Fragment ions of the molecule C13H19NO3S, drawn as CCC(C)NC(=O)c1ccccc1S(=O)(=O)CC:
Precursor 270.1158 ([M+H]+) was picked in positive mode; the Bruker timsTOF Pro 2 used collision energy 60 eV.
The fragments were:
# short (<5%)
125.006 [C6H5OS+], 141.001 [C6H5O2S+]
# medium (5-30%)
65.039, 85.011, 92.026, 94.995 [C5H3S+], 96.003 [C5H4S+], 97.011 [C5H5S+], 113.006 [C5H5OS+], 120.021, 121.028, 151.994 [C7H4O2S+], 168.996 [C7H5O3S+]
# tall (>30%)
76.031 [C6H4+], 104.026 [C7H4O+]
CCS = 156.1
